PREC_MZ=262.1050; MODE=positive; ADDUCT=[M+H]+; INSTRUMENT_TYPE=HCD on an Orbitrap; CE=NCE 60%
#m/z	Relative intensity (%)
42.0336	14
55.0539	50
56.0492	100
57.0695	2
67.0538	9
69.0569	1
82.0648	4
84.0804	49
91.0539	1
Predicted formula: C12H14F3NO2. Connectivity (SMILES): FC(F)(F)Oc1ccc(OC2CCNCC2)cc1.
